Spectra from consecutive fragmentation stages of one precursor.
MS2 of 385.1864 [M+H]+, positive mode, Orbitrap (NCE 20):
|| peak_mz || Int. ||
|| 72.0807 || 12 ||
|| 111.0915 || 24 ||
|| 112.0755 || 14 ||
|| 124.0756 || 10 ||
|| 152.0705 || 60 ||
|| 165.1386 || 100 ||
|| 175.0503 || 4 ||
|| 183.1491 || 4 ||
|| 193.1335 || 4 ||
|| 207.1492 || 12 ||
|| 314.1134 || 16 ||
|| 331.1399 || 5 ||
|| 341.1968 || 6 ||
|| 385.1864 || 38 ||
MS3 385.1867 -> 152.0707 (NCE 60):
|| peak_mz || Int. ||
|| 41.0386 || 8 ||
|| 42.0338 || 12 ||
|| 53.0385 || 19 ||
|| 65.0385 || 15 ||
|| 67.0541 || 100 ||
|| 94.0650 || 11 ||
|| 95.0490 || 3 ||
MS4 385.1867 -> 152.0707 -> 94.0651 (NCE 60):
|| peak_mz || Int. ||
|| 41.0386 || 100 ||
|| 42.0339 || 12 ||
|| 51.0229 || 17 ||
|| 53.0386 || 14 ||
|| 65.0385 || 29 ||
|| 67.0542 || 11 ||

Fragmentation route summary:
C20H25N4O4+ -(C12H15N3O2)-> C8H10NO2+ -(C2H2O2)-> C6H8N+
FORMULA: C20H24N4O4
SMILES: C(=O)(NCC1CC1)C1CCCN(C(=O)Cn2nc(-c3ccccc3)oc2=O)C1
